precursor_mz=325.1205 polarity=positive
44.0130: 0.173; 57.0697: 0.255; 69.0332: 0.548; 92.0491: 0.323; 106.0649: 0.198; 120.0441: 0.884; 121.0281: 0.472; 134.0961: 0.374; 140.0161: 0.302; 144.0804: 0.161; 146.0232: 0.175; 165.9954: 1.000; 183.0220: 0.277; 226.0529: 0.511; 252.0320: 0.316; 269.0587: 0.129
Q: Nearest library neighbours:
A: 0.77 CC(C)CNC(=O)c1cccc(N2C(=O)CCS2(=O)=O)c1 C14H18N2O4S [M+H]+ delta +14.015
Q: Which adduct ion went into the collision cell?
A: [M+H]+
Q: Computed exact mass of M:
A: 324.1144
Q: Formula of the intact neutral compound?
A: C15H20N2O4S
Q: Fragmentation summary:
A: 165.9954 C7H4NO2S+; 120.0441 C7H6NO+; 69.0332 C4H5O+
Q: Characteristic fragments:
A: 57.0697 = butyl cation
Q: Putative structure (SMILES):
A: CC1CS(=O)(=O)N(c2ccc(C(=O)NC(C)(C)C)cc2)C1=O
Q: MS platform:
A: Orbitrap ID-X
Q: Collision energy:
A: NCE 60
